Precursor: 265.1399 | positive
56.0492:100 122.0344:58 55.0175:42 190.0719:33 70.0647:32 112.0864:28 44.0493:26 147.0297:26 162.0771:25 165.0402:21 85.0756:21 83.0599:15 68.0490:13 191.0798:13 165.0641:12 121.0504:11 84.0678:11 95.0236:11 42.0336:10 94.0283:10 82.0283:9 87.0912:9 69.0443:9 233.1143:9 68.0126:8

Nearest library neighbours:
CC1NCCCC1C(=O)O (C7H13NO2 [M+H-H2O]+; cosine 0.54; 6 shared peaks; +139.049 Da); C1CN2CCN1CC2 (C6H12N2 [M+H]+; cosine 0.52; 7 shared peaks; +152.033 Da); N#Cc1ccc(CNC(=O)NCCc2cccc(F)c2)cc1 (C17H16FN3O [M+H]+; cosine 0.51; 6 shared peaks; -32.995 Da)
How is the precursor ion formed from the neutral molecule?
[M+H]+
From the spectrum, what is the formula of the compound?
C11H16N6O2
Structure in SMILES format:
COCc1cc(=O)n2[nH]c(N3CCNCC3)nc2n1
Which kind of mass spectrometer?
Orbitrap ID-X
Collision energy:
NCE 60%
